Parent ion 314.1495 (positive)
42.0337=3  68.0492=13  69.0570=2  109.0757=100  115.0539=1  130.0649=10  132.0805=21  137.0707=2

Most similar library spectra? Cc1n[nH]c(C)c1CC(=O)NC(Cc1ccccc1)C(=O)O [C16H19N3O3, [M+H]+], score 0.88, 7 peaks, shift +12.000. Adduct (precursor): [M+H]+. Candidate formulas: C17H19N3O3 (-1.3 ppm), C12H20ClN7O (+1.4 ppm), C10H16FN9O2 (+3.6 ppm), C10H25ClN5O2P (-3.9 ppm), C12H22F3N3OS (-4.3 ppm); 18 CHNOPSFCl formulas within 5 ppm. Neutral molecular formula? C17H19N3O3. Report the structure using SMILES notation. Cc1n[nH]c(C)c1CC(=O)N1Cc2ccccc2C(C(=O)O)C1. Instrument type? Orbitrap ID-X. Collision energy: NCE 60.
